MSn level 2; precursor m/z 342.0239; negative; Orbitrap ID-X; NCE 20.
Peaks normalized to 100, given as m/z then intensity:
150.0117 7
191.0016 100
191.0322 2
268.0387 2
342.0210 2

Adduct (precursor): [M-H]-. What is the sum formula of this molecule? C13H9N7OS2. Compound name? N-(2,1,3-benzothiadiazol-4-yl)-2-(9H-purin-6-ylsulfanyl)acetamide. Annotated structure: O=C(CSc1ncnc2nc[nH]c12)Nc1cccc2nsnc12.
